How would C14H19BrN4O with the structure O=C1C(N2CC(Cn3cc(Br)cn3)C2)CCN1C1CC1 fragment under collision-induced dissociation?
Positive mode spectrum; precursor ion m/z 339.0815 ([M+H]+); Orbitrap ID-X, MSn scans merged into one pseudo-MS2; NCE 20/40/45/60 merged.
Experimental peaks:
58.0650 3
68.0493 3
70.0650 17
84.0806 3
96.0806 44
97.0884 3
98.0962 4
119.0602 4
125.1072 22
153.1022 12
158.9552 4
193.1336 3
198.9866 19
201.0022 4
242.0289 4
339.0811 100
